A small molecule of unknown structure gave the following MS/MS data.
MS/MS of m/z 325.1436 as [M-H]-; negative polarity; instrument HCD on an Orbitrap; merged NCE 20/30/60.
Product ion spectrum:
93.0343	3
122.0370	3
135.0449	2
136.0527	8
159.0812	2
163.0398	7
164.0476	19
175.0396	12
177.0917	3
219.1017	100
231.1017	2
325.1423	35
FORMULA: C20H22O4
SMILES: CC(C)=CCc1c(O)ccc(C(=O)CCc2ccc(O)cc2)c1O
